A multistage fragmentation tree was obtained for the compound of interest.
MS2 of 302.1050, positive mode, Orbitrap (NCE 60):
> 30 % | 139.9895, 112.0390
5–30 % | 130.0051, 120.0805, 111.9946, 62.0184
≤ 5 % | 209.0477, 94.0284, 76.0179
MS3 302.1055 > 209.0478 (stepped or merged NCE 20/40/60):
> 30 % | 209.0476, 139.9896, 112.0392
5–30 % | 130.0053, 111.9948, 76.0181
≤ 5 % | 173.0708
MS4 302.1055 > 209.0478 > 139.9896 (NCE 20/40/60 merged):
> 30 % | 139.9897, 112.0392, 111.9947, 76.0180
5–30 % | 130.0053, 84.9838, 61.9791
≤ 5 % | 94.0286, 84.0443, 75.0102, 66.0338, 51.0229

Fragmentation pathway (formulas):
C16H17ClN3O+ -(C6H7N)-> C10H10ClN2O+ -(C4H7N)-> C6H3ClNO+
adduct: [M+H]+
formula: C16H16ClN3O
smiles: c1cnc(Cl)c(C(=O)N2CCN(c3ccccc3)CC2)c1
name: 1-(2-CHLORONICOTINOYL)-4-PHENYLPIPERAZINE
